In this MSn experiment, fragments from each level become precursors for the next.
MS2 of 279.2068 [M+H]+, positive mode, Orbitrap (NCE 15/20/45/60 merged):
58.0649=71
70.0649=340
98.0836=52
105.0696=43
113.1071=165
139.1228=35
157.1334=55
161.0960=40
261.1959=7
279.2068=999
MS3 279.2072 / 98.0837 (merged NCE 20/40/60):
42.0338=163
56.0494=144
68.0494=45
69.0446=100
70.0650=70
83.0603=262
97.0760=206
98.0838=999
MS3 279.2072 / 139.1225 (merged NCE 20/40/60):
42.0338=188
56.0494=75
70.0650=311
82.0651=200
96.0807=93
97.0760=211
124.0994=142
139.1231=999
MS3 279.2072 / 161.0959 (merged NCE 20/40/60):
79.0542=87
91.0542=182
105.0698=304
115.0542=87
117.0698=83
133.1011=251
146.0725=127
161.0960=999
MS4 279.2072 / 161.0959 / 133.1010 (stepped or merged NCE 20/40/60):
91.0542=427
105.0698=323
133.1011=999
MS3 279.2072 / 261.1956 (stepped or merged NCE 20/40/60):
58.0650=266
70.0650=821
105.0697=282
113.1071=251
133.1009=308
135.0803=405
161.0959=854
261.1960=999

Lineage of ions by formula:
C16H27N2O2+, minus C11H17O2 gives C5H10N2+
C16H27N2O2+, minus C8H12O2 gives C8H15N2+
C16H27N2O2+, minus C5H14N2O gives C11H13O+, minus CO gives C10H13+
C16H27N2O2+, minus H2O gives C16H25N2O+
formula: C16H26N2O2
smiles: c1ccc(OCC(O)CN2CCN(C)CC2)c(C)c1C
